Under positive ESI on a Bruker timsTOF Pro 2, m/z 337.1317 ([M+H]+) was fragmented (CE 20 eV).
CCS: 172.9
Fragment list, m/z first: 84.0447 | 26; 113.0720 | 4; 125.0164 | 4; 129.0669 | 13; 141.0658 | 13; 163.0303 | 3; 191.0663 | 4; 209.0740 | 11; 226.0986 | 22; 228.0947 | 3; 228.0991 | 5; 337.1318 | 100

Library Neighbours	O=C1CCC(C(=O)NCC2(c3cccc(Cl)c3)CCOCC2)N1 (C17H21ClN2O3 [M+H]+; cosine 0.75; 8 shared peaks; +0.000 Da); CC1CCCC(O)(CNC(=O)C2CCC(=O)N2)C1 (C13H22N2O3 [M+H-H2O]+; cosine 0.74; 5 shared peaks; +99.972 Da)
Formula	C17H21ClN2O3
Fragments	141.0658 C6H9N2O2+, 129.0669 C5H9N2O2+, 84.0447 C4H6NO+
Rdbe	8
Smiles	O=C1CCC(C(=O)NCC2(c3ccccc3Cl)CCOCC2)N1
